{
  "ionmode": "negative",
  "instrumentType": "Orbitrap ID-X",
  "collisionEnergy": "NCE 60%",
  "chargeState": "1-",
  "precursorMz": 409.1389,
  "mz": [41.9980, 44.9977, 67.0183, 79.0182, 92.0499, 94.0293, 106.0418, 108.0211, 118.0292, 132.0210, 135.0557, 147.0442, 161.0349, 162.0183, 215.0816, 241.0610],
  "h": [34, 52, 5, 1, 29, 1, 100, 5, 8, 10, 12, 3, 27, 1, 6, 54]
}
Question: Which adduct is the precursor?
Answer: [M+HCOO]-
Question: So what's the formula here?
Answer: C21H20N2O4
Question: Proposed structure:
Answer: COc1ccc(CC(=O)Nc2cccc(C(=O)NCc3ccco3)c2)cc1
